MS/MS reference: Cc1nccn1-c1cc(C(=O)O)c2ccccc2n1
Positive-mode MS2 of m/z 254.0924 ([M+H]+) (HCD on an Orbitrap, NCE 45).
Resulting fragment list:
over 30%: 128.049,167.060,169.076,200.070,213.066,227.081,254.092 | 5 to 30%: 83.060,116.049,146.060,162.055,172.039,185.071,208.087
